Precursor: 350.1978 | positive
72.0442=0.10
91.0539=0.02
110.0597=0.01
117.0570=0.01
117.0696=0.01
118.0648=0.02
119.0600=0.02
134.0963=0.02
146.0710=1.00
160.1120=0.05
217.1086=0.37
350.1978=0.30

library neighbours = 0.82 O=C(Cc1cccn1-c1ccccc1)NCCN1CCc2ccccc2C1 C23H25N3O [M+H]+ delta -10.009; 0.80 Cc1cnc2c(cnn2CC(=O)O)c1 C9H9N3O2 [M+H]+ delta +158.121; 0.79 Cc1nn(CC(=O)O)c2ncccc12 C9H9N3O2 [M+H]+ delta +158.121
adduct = [M+H]+
formula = C20H23N5O
precursor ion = C20H24N5O+
fragments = 217.1086 C11H13N4O+, 160.1120 C11H14N+, 146.0710 C8H8N3+, 72.0442 C3H6NO+
groups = amide, tertiary amine, benzene ring, pyridine, pyrazole
smiles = Cc1cnc2c(cnn2CC(=O)NCCN2CCc3ccccc3C2)c1
instrument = Orbitrap ID-X
collision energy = stepped or merged NCE 20/30/45/60
